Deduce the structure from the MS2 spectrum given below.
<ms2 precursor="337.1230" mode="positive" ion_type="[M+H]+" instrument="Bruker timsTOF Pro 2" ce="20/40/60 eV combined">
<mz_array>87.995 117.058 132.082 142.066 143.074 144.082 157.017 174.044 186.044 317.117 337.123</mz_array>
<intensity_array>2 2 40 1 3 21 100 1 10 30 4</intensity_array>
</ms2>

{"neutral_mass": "336.1153", "precursor_ion": "C16H19ClFN4O+", "fragments": "317.117 C16H18ClN4O+; 186.044 C7H9ClN3O+; 157.017 C6H6ClN2O+; 132.082 C6H11FNO+", "neutral_losses": "FH (hydrogen fluoride) to 317.117", "formula": "C16H18ClFN4O", "rdbe": "9", "groups": "amide; pyridine; piperidine; pyrazole; aryl chloride", "smiles": "Cc1c(Cl)c(C(=O)N2CCC(F)(c3cccnc3)CC2)nn1C"}
